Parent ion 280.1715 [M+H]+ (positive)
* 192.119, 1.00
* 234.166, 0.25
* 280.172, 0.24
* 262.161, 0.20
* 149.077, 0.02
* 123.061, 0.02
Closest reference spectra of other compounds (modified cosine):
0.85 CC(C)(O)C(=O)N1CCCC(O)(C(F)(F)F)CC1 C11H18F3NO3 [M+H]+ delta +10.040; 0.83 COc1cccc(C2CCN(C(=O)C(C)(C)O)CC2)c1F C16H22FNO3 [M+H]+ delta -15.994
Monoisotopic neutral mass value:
279.1635
Predicted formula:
C16H22FNO2
MS2 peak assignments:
262.161 C16H21FNO+; 234.166 C15H21FN+; 192.119 C12H15FN+
Assigned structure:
CC(C)(O)C(=O)N1CCCC(c2ccc(F)cc2)CC1
Instrument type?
Bruker timsTOF Pro 2
Energy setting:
20 eV
Collision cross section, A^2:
167.0
